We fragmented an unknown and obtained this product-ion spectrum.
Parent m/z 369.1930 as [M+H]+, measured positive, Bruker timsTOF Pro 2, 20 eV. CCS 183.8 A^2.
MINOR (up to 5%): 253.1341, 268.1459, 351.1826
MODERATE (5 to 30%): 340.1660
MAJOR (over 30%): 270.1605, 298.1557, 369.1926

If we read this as [M+H]+, the neutral should be 369.1930 - 1.0073 = 368.1857 Da.
We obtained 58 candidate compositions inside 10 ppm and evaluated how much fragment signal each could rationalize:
C13H24N10OS +0.5 ppm, 100%
C20H24N4O3 +2.4 ppm, 100%
C10H22F2N10O3 +3.5 ppm, 100%
Rather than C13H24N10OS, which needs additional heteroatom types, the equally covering C20H24N4O3 is selected (+2.4 ppm, RDBE 11).
Assign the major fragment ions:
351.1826 C20H23N4O2+, loss of water (H2O)
340.1660 C19H22N3O3+, loss of CH3N
298.1557 C17H20N3O2+, loss of C3H5NO
270.1605 C16H20N3O+, loss of C4H5NO2
Fragments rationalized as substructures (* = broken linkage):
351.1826 *C1(C(=O)N2CCC(c3nccc(-c4ccccc4OC)n3)CC2)CNC1
298.1557 *C(=O)N1CCC(c2nccc(-c3ccccc3OC)n2)CC1
270.1605 *N1CCC(c2nccc(-c3ccccc3OC)n2)CC1
We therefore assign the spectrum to COc1ccccc1-c1ccnc(C2CCN(C(=O)C3(O)CNC3)CC2)n1, a compound of formula C20H24N4O3.
